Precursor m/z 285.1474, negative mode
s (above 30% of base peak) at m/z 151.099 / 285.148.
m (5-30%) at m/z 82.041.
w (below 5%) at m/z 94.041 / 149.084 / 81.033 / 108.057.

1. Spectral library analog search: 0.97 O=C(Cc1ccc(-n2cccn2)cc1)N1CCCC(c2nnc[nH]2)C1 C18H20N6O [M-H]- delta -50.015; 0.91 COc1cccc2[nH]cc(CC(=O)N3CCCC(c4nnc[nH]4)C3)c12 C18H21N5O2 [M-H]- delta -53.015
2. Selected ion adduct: [M-H]-
3. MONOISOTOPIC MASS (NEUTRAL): 286.1542
4. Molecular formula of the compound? C14H18N6O
5. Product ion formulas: 151.099 C7H11N4-, 94.041 C4H4N3-, 82.041 C3H4N3-
6. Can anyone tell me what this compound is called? 1-(3-cyclopropyl-1H-pyrazole-4-carbonyl)-3-(4H-1,2,4-triazol-3-yl)piperidine
7. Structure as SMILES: O=C(c1c[nH]nc1C1CC1)N1CCCC(c2nnc[nH]2)C1
8. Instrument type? Bruker timsTOF Pro 2
9. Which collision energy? 20/40/60 eV combined
10. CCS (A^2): 169.9
